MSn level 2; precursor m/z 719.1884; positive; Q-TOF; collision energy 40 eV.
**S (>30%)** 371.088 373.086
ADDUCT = [2M+Na]+
FORMULA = C16H17ClN4O3
